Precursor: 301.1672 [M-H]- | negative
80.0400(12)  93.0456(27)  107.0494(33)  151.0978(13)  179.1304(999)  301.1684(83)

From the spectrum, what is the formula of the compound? C16H22N4O2
State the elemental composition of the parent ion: C16H21N4O2-
Key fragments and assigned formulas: 179.1304 C9H15N4-, 107.0494 C7H7O-
Canonical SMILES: CCN1CCN(C(=O)CCc2ccoc2)CC1c1ncc[nH]1
MS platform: Bruker timsTOF Pro 2
Energy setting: 20/40/60 eV combined
CCS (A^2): 172.1
